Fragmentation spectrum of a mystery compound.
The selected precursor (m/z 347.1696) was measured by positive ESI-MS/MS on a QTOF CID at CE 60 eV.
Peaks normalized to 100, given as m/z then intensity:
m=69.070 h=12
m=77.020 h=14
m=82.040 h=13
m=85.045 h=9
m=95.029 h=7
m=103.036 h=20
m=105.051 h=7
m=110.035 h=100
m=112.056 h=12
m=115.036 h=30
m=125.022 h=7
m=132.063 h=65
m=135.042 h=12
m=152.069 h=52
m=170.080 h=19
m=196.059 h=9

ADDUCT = [M+H]+
FORMULA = C15H21F3N4O2
SMILES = CC(C1CC1)n1cc(NC(=O)N2CCC(O)(C(F)(F)F)CC2)cn1
